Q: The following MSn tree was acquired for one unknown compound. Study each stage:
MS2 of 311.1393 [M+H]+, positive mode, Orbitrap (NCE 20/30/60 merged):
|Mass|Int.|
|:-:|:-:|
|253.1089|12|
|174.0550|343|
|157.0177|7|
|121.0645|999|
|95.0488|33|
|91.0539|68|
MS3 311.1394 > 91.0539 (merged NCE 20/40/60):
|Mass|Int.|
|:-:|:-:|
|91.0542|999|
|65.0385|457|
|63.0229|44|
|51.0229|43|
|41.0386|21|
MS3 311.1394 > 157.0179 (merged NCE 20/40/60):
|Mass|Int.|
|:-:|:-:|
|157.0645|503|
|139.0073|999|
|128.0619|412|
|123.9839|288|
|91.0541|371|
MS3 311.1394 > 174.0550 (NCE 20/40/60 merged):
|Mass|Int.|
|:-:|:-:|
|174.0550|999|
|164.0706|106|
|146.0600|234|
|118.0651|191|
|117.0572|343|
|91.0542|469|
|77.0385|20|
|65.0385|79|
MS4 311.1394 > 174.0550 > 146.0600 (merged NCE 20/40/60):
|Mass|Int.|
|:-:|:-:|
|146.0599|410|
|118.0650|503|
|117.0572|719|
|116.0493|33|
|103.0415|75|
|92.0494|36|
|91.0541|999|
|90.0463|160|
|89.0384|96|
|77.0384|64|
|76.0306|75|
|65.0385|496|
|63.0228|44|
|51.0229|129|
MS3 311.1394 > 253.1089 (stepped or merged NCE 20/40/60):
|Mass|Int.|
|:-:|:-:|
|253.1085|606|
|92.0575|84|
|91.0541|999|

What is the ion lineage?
C18H19N2O3+ -(C11H12N2O3)-> C7H7+
C18H19N2O3+ -(C8H11NO)-> C10H8NO2+ -(CO)-> C9H8NO+
C18H19N2O3+ -(C2H4NO)-> C16H15NO2+
Top-ranked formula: C18H18N2O3. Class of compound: Organoheterocyclic compounds / Indoles and derivatives. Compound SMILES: COc1ccc(CNC(=O)c2ccc3c(c2)CC(=O)N3C)cc1. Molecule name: N-[(4-METHOXYPHENYL)METHYL]-1-METHYL-2-OXO-2,3-DIHYDRO-1H-INDOLE-5-CARBOXAMIDE.
